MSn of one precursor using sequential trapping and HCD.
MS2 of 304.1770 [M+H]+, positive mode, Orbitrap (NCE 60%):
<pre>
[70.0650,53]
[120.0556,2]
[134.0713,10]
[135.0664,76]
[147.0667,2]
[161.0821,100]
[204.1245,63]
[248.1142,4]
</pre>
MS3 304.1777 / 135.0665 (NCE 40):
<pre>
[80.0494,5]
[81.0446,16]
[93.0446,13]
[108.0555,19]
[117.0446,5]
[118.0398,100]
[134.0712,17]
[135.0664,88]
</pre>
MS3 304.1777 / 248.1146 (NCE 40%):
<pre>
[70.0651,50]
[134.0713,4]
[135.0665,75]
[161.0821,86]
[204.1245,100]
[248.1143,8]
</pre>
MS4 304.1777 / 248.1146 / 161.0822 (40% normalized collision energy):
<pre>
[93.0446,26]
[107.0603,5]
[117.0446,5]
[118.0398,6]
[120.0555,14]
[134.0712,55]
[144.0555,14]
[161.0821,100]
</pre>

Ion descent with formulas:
C15H22N5O2+, minus C9H15NO2 gives C6H7N4+
C15H22N5O2+, minus C4H8 gives C11H14N5O2+, minus C3H5NO2 gives C8H9N4+
Question: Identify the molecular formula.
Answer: C15H21N5O2
Question: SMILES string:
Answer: [nH]1ccc2ncnc(N3CCN(C(=O)OC(C)(C)C)CC3)c12
